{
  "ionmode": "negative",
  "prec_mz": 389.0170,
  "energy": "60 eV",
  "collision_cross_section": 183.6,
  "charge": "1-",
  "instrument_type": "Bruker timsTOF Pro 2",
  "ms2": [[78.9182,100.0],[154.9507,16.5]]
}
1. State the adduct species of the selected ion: [M-H]-
2. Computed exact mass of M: 390.0249
3. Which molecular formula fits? C14H19BrN2O4S
4. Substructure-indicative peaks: 78.9182 = bromide
5. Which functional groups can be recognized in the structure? carboxylic acid; tertiary amine; sulfonamide; benzene ring; piperidine; aryl bromide
6. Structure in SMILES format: CN1CCCC(N(C)S(=O)(=O)c2ccc(C(=O)O)cc2Br)C1
